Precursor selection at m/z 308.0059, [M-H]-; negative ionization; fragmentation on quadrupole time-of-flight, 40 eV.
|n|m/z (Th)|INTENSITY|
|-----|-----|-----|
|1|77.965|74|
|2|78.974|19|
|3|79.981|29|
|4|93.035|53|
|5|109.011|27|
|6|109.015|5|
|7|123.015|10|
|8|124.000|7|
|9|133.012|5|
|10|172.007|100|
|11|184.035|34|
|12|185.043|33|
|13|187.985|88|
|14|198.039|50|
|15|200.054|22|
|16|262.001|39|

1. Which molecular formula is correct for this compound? C13H11NO4S2
2. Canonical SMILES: NS(=O)(=O)c1ccc(Sc2ccccc2C(=O)O)cc1
